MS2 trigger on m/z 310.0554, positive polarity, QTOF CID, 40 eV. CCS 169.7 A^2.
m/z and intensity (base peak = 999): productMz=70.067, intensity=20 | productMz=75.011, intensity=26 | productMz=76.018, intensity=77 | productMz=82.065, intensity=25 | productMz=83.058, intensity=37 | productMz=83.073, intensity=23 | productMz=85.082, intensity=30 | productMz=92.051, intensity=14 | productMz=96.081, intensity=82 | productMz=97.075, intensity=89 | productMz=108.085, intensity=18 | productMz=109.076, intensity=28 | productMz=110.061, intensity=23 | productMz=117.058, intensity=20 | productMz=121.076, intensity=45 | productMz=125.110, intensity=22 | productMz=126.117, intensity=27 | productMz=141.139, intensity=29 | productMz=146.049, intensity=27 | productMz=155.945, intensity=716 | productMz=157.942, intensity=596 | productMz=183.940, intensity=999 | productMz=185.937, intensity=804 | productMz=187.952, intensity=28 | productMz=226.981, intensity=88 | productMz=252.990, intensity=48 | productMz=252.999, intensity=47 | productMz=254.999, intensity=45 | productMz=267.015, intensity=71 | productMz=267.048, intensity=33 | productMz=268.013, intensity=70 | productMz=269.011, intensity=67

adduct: [M+H]+
formula: C13H16BrN3O
rdbe: 7
groups: amide, tertiary amine, pyridine, piperazine, aryl bromide
smiles: O=C(c1cncc(Br)c1)N1CCN(C2CC2)CC1
